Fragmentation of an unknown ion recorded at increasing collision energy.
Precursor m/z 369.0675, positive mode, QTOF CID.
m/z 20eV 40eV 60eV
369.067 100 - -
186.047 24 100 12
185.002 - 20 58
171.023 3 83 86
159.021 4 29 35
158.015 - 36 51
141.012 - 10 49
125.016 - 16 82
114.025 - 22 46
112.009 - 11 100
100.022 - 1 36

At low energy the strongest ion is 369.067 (C16H18ClN2O4S+), but at high energy 112.009 (C4H4N2S+) outgrows it.
Adduct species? [M+H]+
Which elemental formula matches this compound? C16H17ClN2O4S
What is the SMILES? CCOC(=O)c1sc(NC(=O)COc2ccc(Cl)cc2C)nc1C
Any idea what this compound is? ethyl 2-[2-(4-chloro-2-methylphenoxy)acetamido]-4-methyl-1,3-thiazole-5-carboxylate
